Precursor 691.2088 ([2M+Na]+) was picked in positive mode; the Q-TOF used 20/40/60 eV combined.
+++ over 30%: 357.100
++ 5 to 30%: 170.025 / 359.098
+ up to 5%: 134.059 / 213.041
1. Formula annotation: C15H18N4O3S
2. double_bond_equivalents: 9
3. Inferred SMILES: CS(=O)(=O)C1CCN(C(=O)Cn2cc(-c3ccccc3)nn2)C1
